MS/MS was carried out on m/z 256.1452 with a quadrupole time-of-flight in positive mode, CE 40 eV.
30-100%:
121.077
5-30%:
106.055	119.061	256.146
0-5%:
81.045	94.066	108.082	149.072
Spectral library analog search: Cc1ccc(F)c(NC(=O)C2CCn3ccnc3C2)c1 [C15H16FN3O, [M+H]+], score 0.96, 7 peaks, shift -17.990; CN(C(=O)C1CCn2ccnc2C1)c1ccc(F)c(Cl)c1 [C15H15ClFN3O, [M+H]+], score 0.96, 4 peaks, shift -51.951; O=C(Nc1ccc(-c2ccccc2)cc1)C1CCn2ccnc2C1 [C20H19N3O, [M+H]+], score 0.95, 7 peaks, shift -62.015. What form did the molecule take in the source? [M+H]+. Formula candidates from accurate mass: C7H19ClFN7 (+1.9 ppm), C15H17N3O (+3.0 ppm), C10H17F4N3 (+8.1 ppm), C11H23ClFNO2 (-8.7 ppm); 11 CHNOPSFCl formulas within 10 ppm. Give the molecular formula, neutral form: C15H17N3O. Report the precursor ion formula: C15H18N3O+. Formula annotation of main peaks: 121.077 C7H9N2+, 119.061 C7H7N2+, 106.055 C6H6N2+. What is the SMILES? CN(C(=O)C1CCn2ccnc2C1)c1ccccc1. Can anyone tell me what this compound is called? N-methyl-N-phenyl-5H,6H,7H,8H-imidazo[1,2-a]pyridine-7-carboxamide.
